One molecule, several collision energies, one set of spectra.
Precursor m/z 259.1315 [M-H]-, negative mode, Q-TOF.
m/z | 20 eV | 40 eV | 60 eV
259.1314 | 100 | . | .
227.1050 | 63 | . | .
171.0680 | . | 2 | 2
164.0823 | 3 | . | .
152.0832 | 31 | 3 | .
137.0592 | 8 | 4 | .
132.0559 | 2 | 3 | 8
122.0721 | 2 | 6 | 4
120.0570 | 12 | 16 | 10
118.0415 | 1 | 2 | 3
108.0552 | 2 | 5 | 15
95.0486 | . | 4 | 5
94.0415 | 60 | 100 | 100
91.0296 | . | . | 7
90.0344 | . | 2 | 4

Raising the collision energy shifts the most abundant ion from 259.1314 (C12H15N6O-) to 94.0415 (C4H4N3-).
1. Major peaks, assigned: 227.1050 C11H11N6-, 152.0832 C7H10N3O-, 120.0570 C6H6N3-, 108.0552 C5H6N3-, 94.0415 C4H4N3-
2. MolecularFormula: C12H16N6O
3. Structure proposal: c1cncc(N2CC(OC)CC2c2nc(C)n[nH]2)n1
